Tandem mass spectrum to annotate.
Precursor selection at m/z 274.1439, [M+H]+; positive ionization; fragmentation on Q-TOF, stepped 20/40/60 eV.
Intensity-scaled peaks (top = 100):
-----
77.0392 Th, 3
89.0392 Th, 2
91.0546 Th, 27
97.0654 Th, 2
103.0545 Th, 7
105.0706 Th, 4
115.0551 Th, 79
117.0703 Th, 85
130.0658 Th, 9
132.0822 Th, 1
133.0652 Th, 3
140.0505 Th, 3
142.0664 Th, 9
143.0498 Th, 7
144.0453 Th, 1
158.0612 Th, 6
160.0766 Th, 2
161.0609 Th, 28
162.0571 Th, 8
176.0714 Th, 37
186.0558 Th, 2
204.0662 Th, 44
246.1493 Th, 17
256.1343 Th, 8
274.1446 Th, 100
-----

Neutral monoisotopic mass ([M+H]+): 274.1439 - 1.0073 = 273.1366 Da
Searched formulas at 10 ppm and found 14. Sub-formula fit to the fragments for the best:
C7H21FN5O3P +0.1 ppm, 89%
C16H19NO3 +0.5 ppm, 100%
C9H19N7OS -2.0 ppm, 71%
C9H16FN7O2 +6.1 ppm, 76%
Most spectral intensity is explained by C16H19NO3; it sits at +0.5 ppm with RDBE 8.
Going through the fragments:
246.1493 C15H20NO2+, loss of carbon monoxide (CO)
204.0662 C11H10NO3+, loss of C5H10
176.0714 C10H10NO2+, loss of C6H10O
161.0609 C10H9O2+, loss of C6H11NO
117.0703 C9H9+, loss of C7H11NO3
115.0551 C9H7+, loss of C7H13NO3
91.0546 C7H7+, loss of C9H13NO3; benzyl/tropylium
Confirmed: CCC1(C(=O)N2CCc3c(cccc3C(=O)O)C2)CC1 (C16H19NO3).
